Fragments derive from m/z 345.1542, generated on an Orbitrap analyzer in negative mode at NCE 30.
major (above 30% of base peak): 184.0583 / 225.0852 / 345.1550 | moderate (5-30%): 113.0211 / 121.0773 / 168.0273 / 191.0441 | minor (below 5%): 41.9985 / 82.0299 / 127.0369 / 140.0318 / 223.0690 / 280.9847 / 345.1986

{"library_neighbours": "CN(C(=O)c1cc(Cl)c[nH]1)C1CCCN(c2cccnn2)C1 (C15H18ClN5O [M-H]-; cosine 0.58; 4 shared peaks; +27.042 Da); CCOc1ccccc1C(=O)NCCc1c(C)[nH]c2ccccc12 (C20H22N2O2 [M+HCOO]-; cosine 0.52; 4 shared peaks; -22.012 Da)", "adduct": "[M-H]-", "candidate_formulas": "C17H25ClF2N2O (-2.5 ppm), C18H20F2N4O (+2.8 ppm), C14H25F3O6 (+3.3 ppm), C8H18F4N10O (+3.9 ppm), C19H29Cl2F (-4.5 ppm); 29 CHNOPSFCl formulas within 5 ppm", "formula": "C18H20F2N4O", "fragments": "225.0852 C11H11F2N2O-; 184.0583 C9H8F2NO-; 168.0273 C8H4F2NO-; 121.0773 C7H9N2-; 113.0211 C6H3F2-", "diagnostic_ions": "41.9985 = cyanate", "smiles": "n12nc(C3CC3)cc1CN(CC(=O)NCc1cc(F)cc(F)c1)CC2"}
